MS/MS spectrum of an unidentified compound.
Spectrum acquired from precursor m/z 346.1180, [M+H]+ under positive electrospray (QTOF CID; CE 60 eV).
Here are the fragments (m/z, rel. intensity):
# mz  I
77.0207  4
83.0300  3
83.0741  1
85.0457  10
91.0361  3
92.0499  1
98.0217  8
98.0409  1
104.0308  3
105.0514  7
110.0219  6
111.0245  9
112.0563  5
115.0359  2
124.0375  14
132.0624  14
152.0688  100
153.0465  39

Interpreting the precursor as [M+H]+ gives M = 346.1180 - 1.0073, i.e. 345.1107 Da.
Of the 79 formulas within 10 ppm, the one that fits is C15H15F4N3O2 (+2.0 ppm, RDBE 8).
Explained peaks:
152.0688 C6H9F3N+, loss of C9H7FN2O2
132.0624 C6H8F2N+, loss of C9H8F2N2O2
124.0375 C4H5F3N+, loss of C11H11FN2O2
110.0219 C3H3F3N+, loss of C12H13FN2O2
105.0514 C5H7F2+, loss of C10H9F2N3O2
98.0217 C2H3F3N+, loss of C13H13FN2O2
77.0207 C3H3F2+, loss of C12H13F2N3O2
Observed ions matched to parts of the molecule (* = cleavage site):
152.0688 *C1CCC(C(F)(F)F)N(*)C1
Structure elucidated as CC(=O)N1CC(Nc2nc3cc(F)ccc3o2)CCC1C(F)(F)F; its formula is C15H15F4N3O2.
